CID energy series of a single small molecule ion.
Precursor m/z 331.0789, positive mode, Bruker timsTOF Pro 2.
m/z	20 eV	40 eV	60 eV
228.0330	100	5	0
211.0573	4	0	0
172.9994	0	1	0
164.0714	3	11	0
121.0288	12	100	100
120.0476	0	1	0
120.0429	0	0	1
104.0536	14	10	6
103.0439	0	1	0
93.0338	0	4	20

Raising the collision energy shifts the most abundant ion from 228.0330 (C9H10NO4S+) to 121.0288 (C7H5O2+).
1. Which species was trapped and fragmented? [M+H]+
2. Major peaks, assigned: 228.0330 C9H10NO4S+, 164.0714 C9H10NO2+, 121.0288 C7H5O2+, 104.0536 C4H10NS+, 93.0338 C6H5O+
3. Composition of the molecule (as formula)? C13H18N2O4S2
4. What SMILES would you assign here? O=C(NCCS(=O)(=O)N1CCSCC1)c1ccccc1O
